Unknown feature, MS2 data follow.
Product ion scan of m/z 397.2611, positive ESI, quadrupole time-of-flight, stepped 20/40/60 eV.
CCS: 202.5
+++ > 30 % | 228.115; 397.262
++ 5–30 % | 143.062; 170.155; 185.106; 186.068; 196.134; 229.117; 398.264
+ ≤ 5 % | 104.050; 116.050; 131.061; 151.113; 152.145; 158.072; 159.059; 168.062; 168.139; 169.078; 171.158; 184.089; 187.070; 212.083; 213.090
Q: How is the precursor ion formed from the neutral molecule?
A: [M+H]+
Q: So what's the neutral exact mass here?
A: 396.2525
Q: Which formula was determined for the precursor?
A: C23H33N4O2+
Q: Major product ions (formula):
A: 228.115 C13H14N3O+, 186.068 C10H8N3O+, 170.155 C10H20NO+
Q: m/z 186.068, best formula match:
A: C10H8N3O+
Q: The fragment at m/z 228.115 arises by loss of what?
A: C10H19NO
Q: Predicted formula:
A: C23H32N4O2
Q: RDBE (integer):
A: 10
Q: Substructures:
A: urea, benzene ring, piperidine, pyrazole
Q: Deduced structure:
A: CC(C)c1c(NC(=O)N2CCCC(C3CCCCO3)C2)cnn1-c1ccccc1
